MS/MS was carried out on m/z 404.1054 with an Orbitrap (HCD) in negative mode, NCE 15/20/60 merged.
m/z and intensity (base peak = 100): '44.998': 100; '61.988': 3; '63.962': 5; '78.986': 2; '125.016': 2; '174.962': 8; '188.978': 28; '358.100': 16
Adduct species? [M+HCOO]-. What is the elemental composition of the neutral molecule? C15H22ClN3O3S. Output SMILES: CCN1CCN(C(=O)NCCS(=O)(=O)c2ccc(Cl)cc2)CC1.
